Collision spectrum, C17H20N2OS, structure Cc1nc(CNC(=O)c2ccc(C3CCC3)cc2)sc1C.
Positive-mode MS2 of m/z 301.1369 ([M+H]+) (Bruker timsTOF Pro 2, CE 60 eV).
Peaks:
-----
70.996/0.04
77.039/0.39
85.012/0.03
86.019/0.11
102.047/0.04
103.055/1.00
126.037/0.08
131.050/0.98
-----
